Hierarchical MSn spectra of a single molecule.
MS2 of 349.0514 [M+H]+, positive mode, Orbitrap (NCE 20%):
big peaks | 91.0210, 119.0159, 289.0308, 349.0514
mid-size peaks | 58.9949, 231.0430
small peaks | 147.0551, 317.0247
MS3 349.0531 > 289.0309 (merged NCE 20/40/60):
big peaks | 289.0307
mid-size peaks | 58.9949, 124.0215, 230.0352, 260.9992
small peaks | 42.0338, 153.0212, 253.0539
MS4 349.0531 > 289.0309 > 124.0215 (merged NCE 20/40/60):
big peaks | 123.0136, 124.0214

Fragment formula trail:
C15H14ClN4O2S+ -(C2H4O2)-> C13H10ClN4S+
FORMULA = C15H13ClN4O2S
SMILES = COC(=O)C(C)Sc1ccc2nnc(-c3ccc(Cl)cc3)n2n1
